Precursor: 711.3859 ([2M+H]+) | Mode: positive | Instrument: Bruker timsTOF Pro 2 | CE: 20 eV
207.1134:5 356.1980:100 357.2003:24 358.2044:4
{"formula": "C20H25N3O3", "fragments": "356.1980 C20H26N3O3+; 207.1134 C11H15N2O2+", "smiles": "c1c(C)ccc(C)c1NC(=O)C(C)Nc1ccc(NC(=O)COC)cc1", "name": "N-(2,5-dimethylphenyl)-2-{[4-(2-methoxyacetamido)phenyl]amino}propanamide"}
